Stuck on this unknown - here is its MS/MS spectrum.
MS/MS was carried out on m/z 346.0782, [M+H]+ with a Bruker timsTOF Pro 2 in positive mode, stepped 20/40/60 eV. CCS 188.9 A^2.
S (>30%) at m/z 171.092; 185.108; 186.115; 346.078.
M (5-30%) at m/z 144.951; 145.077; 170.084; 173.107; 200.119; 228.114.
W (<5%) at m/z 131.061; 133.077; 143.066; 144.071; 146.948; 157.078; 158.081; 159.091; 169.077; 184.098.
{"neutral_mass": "345.0703", "formula": "C17H16ClN3OS", "groups": "amide, benzene ring, thiophene, imidazole, aryl chloride", "smiles": "Cn1c(C2CC2)nc2cc(CNC(=O)c3ccc(Cl)s3)ccc21"}
